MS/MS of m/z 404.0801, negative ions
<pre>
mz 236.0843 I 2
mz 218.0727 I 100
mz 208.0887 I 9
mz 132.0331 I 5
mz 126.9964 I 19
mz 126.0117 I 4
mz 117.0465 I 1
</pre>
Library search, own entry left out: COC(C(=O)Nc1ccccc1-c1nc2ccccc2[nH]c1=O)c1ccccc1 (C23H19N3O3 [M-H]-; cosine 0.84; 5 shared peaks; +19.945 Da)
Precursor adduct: [M-H]-
Formula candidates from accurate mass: C22H16ClN3O3 (-1.6 ppm), C10H13ClF5N9O (+5.4 ppm), C18H20ClN5S2 (+6.2 ppm); 187 CHNOPSFCl formulas within 10 ppm
Proposed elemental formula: C22H16ClN3O3
How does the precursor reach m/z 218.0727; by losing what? C8H7ClO3
Annotated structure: O=C(COc1ccccc1Cl)Nc1ccccc1-c1nc2ccccc2[nH]c1=O
Instrument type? Bruker timsTOF Pro 2
Energy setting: 60 eV
Collision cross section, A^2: 193.2
